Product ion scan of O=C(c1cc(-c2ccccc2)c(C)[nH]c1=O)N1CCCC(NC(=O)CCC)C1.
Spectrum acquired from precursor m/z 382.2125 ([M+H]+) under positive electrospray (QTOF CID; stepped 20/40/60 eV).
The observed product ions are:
strong (>30%): 212.0713 [C13H10NO2+] 382.2132 [C22H28N3O3+]
medium (5-30%): 129.0706 171.1500 [C9H19N2O+] 84.0811 [C5H10N+] 312.1709 [C18H22N3O2+] 156.0813 [C11H10N+]
weak (<5%): 128.0630 157.0653 184.0763 [C12H10NO+] 115.0548 295.1443 [C18H19N2O2+] 154.1232 [C9H16NO+]
